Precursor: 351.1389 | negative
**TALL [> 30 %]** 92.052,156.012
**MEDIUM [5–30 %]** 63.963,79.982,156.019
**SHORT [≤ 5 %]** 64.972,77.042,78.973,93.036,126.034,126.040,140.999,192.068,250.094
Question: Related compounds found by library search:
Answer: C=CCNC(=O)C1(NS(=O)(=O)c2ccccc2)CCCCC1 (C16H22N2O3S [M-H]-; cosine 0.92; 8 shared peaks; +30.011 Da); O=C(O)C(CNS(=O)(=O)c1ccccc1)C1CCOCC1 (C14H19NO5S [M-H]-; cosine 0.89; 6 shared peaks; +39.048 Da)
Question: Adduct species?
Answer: [M-H]-
Question: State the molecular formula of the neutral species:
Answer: C17H24N2O4S
Question: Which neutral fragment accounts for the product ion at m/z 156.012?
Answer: C11H17NO2
Question: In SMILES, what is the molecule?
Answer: c1c(C(=O)NCC=C)cccc1S(=O)(=O)NC1CCC(CO)CC1
Question: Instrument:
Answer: Bruker timsTOF Pro 2
Question: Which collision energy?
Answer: 60 eV
Question: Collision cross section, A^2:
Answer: 192.4
